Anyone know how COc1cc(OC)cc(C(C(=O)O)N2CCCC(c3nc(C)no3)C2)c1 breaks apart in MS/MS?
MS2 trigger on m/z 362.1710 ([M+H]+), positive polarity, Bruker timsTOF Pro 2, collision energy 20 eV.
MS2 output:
151.0761(30) 166.0975(4) 168.1141(27) 195.0660(45) 316.1661(16) 318.1815(50) 362.1719(100)
